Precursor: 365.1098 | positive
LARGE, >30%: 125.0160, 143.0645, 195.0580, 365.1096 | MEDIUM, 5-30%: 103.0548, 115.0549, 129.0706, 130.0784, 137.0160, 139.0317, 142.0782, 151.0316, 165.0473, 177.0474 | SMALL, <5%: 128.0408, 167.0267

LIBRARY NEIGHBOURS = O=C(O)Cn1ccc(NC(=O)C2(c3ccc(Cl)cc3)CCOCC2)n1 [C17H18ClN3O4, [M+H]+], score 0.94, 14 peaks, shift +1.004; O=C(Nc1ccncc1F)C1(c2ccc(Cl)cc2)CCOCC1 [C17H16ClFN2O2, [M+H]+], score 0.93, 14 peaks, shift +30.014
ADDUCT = [M+H]+
CANDIDATE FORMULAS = C18H21ClN2O2S (+3.6 ppm), C19H16N4O2S (+8.6 ppm), C11H12N10O5 (+9.1 ppm), C12H26Cl2N2O4S (+9.6 ppm); 130 CHNOPSFCl formulas within 10 ppm
FORMULA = C18H21ClN2O2S
SMILES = C1COCCC1(C(=O)Nc1ncc(C(C)C)s1)c1ccc(Cl)cc1
NAME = 4-(4-chlorophenyl)-N-[5-(propan-2-yl)-1,3-thiazol-2-yl]oxane-4-carboxamide
INSTRUMENT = Bruker timsTOF Pro 2
COLLISION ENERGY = 20/40/60 eV combined
CCS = 189.4
